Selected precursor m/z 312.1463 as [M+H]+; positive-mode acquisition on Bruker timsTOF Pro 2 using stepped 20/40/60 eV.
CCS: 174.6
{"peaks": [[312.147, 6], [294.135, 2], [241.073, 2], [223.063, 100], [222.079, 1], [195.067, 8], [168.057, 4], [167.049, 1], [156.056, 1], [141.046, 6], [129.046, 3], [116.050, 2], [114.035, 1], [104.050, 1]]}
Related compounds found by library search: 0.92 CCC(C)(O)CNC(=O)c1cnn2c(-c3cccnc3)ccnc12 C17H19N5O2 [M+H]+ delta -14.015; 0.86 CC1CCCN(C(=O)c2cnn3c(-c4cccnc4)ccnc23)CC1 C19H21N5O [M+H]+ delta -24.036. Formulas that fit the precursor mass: C16H17N5O2 (+2.6 ppm), C12H23ClFN3O3 (-7.0 ppm), C13H23F2NO3S (+7.6 ppm), C11H15F2N9 (-9.1 ppm); 28 CHNOPSFCl formulas within 10 ppm. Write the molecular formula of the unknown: C16H17N5O2. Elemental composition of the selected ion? C16H18N5O2+. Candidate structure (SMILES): c1ccc(-c2ccnc3c(C(=O)NC(C)CCO)cnn23)cn1.
